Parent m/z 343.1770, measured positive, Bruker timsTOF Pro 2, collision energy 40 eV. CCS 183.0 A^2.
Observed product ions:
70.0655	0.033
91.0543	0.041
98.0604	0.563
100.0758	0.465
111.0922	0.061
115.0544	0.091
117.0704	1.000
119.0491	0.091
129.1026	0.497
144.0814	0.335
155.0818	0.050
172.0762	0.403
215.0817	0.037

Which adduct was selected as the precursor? [M+H]+. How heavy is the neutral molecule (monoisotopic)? 342.1692. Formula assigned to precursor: C18H23N4O3+. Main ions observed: 129.1026 C6H13N2O+; 100.0758 C5H10NO+; 98.0604 C5H8NO+. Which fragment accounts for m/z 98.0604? C5H8NO+. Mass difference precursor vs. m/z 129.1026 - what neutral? C12H10N2O2. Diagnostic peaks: 70.0655 = pyrrolinium (proline/pyrrolidine immonium). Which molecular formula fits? C18H22N4O3. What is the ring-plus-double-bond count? 10. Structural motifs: amide; urea; benzene ring; pyrrolidine. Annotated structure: c1(C)ccc(-c2nc(CNC(=O)N3CCC(C(=O)NC)C3)co2)cc1.
